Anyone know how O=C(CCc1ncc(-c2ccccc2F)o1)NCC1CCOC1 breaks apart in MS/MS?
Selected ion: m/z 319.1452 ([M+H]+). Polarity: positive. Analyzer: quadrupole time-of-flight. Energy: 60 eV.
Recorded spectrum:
strong (>30%): 121.0452
medium (5-30%): 101.0388 123.0245 135.0612 176.0510
weak (<5%): 75.0230 109.0454 115.0545 133.0446
